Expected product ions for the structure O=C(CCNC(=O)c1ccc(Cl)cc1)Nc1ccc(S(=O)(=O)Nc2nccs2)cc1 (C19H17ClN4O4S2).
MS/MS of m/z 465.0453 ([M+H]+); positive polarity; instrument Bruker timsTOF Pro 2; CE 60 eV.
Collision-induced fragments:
strong (>30%): 138.9948
medium (5-30%): 110.9997 92.0496 108.0446 156.0141
weak (<5%): 146.0613 100.0091 101.0165
